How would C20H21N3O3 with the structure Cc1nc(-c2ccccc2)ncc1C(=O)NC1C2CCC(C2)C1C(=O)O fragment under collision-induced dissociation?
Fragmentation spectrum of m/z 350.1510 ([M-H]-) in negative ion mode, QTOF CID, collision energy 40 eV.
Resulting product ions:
109.029 : 3 "C6H5O2-"
137.061 : 5 "C8H9O2-"
169.077 : 100 "C11H9N2-"
212.083 : 38 "C12H10N3O-"
350.150 : 37 "C20H20N3O3-"
